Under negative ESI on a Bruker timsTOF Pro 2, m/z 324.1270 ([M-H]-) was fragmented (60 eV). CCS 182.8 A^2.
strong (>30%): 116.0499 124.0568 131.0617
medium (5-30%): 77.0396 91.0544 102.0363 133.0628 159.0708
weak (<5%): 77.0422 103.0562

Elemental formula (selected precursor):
C17H15FN5O-
Peak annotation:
124.0568 C7H7FN-; 116.0499 C8H6N-; 91.0544 C7H7-; 77.0396 C6H5-
What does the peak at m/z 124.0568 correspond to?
C7H7FN-
From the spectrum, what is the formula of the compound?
C17H16FN5O
Give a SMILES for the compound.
Cc1ccc(NC(=O)Cn2nnc(-c3ccccc3C)n2)cc1F
